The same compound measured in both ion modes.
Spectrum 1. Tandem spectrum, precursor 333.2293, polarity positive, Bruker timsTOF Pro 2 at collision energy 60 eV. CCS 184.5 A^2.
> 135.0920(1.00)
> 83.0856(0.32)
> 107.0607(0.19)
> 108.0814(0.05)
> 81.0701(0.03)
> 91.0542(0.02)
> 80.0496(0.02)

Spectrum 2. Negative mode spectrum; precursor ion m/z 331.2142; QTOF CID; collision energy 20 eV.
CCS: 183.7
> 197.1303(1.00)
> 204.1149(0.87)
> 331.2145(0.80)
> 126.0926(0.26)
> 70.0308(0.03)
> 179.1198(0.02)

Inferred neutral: 332.2220 from 333.2293 as [M+H]+; 332.2215 from 331.2142 as [M-H]-
formula	C18H28N4O2
fragments	from the [M+H]+ precursor, 135.0920 C8H11N2+, 108.0814 C7H10N+, 107.0607 C6H7N2+, 83.0856 C6H11+, 81.0701 C6H9+
smiles	O=C(CCNC(=O)C1CCCCC1)NCc1[nH]nc2c1CCCC2
